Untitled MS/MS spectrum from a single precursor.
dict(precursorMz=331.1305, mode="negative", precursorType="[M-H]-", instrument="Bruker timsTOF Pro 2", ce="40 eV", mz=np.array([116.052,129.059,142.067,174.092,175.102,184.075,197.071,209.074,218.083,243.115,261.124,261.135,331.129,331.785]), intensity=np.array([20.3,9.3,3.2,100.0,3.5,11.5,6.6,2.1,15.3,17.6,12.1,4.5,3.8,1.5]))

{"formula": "C17H20N2O5", "smiles": "COCCn1cc(C(=O)N2CCOC(C(=O)O)C2)c2ccccc21"}
